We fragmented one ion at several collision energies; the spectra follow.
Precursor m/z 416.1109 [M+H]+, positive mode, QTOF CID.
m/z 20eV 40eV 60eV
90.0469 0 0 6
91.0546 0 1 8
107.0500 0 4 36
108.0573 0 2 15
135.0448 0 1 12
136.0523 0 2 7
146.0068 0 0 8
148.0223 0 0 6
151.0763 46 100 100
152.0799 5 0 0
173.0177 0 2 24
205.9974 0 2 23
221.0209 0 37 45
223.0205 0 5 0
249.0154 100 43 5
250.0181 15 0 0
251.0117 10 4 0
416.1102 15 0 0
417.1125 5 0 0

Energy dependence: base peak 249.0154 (C11H9N2OS2+) at low CE -> 151.0763 (C9H11O2+) at high CE.
Main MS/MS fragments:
249.0154 C11H9N2OS2+, 221.0209 C10H9N2S2+, 205.9974 C9H6N2S2+, 173.0177 C9H5N2S+, 151.0763 C9H11O2+, 135.0448 C8H7O2+, 107.0500 C7H7O+
Elemental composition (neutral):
C20H21N3O3S2
Any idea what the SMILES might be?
n1cnc(SCC(=O)NCc2ccc(OC)c(OC)c2)c2c3c(sc12)CCC3
